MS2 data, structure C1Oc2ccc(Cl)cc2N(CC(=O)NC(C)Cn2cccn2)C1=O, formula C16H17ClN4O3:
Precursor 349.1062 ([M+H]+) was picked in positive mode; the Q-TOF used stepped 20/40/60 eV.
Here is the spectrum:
77.0391 (5), 111.0000 (9), 113.0155 (10), 125.0160 (2), 126.1029 (8), 140.0267 (4), 141.0105 (38), 152.9980 (2), 168.0215 (100), 196.0164 (56), 223.0276 (5), 224.0112 (11), 281.0699 (59), 331.0966 (2), 349.1073 (22)
